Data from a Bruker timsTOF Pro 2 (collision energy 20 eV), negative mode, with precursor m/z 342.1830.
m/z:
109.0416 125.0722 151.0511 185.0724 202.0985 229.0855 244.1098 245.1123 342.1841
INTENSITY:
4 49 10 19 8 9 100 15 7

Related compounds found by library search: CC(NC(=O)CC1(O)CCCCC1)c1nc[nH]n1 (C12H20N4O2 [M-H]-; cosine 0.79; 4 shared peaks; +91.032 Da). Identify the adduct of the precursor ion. [M-H]-. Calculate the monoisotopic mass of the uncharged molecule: 343.1896. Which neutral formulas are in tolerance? C19H25N3O3 (+2.0 ppm), C16H29ClF3NO (+3.8 ppm), C24H25NO (-9.7 ppm); 40 CHNOPSFCl formulas within 10 ppm. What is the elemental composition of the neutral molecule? C19H25N3O3. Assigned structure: Cn1c(CNC(=O)CC2(O)CCCCC2)cc(=O)n1-c1ccccc1.
